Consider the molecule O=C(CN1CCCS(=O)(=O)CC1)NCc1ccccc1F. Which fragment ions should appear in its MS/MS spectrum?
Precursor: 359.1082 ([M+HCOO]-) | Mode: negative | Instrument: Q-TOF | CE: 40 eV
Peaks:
90.986	100	C2H3O2S-
131.037	13
132.045	13	C8H6NO-
63.962	11	O2S-
287.092	9
95.028	7
249.141	6	C14H18FN2O-
64.970	3	HO2S-
